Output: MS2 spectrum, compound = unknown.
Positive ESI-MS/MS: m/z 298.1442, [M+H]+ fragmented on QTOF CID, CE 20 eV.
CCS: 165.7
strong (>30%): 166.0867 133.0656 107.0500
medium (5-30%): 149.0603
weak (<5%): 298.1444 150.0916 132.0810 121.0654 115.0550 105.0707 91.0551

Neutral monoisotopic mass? 297.1365. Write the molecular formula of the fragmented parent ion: C18H20NO3+. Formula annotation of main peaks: 166.0867 C9H12NO2+; 149.0603 C9H9O2+; 133.0656 C9H9O+; 132.0810 C9H10N+; 107.0500 C7H7O+; 105.0707 C8H9+. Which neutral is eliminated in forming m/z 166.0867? C9H8O. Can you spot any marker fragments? 107.0500 = hydroxybenzyl. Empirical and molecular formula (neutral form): C18H19NO3. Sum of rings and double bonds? 10. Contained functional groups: amide, phenol, alcohol, benzene ring. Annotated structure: O=C(CCc1ccc(O)cc1)NC1c2ccccc2CC1O.
